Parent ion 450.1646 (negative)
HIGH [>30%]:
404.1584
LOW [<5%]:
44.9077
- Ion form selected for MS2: [M+HCOO]-
- Formulas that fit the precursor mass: C21H22F3N3O2 (0.0 ppm), C12H25F2N5O8 (-1.8 ppm), C17H34Cl2FNO2S (-1.8 ppm), C14H29ClFN3O7 (-3.5 ppm); 59 CHNOPSFCl formulas within 5 ppm
- Empirical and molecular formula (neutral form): C21H22F3N3O2
- What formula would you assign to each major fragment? 404.1584 C21H21F3N3O2-
- Losses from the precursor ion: CH2O2 (formic acid from the adduct) to 404.1584
- Inferred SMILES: O=C(CNC(=O)c1cccc(C(F)(F)F)c1)NC1CCN(Cc2ccccc2)C1
- Which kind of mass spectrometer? Orbitrap ID-X
- Which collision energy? NCE 15%
